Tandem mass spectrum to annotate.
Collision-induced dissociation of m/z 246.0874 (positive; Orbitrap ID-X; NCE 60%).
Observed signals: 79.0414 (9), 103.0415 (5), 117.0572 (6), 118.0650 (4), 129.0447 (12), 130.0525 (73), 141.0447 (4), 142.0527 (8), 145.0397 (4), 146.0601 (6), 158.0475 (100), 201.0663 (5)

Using [M+H]+, the arithmetic 246.0874 - 1.0073 gives 245.0801 Da for M.
Within 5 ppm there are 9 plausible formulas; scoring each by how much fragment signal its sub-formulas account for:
C12H11N3O3 +0.3 ppm, 100%
C10H13F2N3S +1.2 ppm, 41%
C7H12ClN7O +3.8 ppm, 53%
Fragment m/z 142.0527 (C9H6N2+) is derivable from C12H11N3O3 only; C7H12ClN7O lacks the atoms for it.
Final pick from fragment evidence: C12H11N3O3, at +0.3 ppm, RDBE 9.
Assigned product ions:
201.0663 C11H9N2O2+, loss of formamide (or NH3 + CO) (CH3NO)
158.0475 C9H6N2O+, loss of C3H6NO2
142.0527 C9H6N2+, loss of C3H6NO3
141.0447 C9H5N2+, loss of C3H7NO3
79.0414 C5H5N+, loss of C7H7N2O3
Structural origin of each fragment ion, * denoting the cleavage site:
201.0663 *c1cc(OC)c(O)c(-c2ccccn2)n1
79.0414 *c1ccccn1
Everything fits Dipyrimicin B, C12H11N3O3, SMILES COc1cc(C(N)=O)nc(-c2ccccn2)c1O.
Which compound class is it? Pyridines and derivatives / Bipyridines and oligopyridines
